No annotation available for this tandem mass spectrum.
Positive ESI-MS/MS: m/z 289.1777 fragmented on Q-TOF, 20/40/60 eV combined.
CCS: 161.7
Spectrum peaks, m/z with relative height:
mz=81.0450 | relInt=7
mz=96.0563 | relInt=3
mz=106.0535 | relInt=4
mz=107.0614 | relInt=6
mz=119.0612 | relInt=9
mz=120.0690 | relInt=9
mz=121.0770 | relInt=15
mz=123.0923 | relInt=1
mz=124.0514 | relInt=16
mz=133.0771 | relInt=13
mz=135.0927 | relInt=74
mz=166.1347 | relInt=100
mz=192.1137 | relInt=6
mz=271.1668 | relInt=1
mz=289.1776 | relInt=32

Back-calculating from [M+H]+, 289.1777 - 1.0073 yields a neutral mass of 288.1704 Da.
Against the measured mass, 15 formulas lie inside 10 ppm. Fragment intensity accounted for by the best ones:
C14H20N6O +2.0 ppm, 99%
C11H21FN6O2 -2.0 ppm, 89%
C12H25N4O2P -3.8 ppm, 89%
C13H25ClN4O -4.4 ppm, 42%
C11H24N6OS -9.7 ppm, 89%
The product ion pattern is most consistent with C14H20N6O (mass error +2.0 ppm, RDBE 8).
With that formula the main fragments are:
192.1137 C10H14N3O+, loss of C4H7N3
166.1347 C9H16N3+, loss of C5H5N3O
135.0927 C8H11N2+, loss of C6H10N4O
133.0771 C8H9N2+, loss of C6H12N4O
124.0514 C5H6N3O+, loss of C9H15N3
121.0770 C7H9N2+, loss of C7H12N4O
120.0690 C7H8N2+, loss of C7H13N4O
119.0612 C7H7N2+, loss of C7H14N4O
81.0450 C4H5N2+, loss of C10H16N4O
These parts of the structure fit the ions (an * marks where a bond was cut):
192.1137 *C(=O)N(C)CC1CCn2ccnc2C1
166.1347 *N(C)CC1CCn2ccnc2C1
135.0927 *CC1CCn2ccnc2C1
133.0771 *CC1CCn2ccnc2C1
So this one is 3-({5H,6H,7H,8H-imidazo[1,2-a]pyridin-7-yl}methyl)-3-methyl-1-(1-methyl-1H-pyrazol-3-yl)urea, C14H20N6O, with SMILES n1ccn2c1CC(CN(C)C(=O)Nc1ccn(C)n1)CC2.
